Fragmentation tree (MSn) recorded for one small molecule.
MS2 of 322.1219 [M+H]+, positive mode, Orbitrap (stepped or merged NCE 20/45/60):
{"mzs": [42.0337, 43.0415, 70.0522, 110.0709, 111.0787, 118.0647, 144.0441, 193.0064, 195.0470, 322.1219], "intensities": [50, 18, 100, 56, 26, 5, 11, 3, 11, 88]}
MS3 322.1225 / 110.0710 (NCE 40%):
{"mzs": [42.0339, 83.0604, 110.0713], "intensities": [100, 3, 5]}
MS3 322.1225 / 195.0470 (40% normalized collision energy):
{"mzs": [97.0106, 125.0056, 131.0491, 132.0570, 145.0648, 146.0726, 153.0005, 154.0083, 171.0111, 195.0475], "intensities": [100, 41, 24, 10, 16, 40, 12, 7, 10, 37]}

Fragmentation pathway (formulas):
C15H20N3O3S+, minus C10H12O3S gives C5H8N3+
C15H20N3O3S+, minus C5H9N3O gives C10H11O2S+
Question: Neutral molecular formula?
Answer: C15H19N3O3S
Question: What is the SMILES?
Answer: Cc1n[nH]c(C)c1NS(=O)(=O)c1ccc2c(c1)CC(C)(C)O2
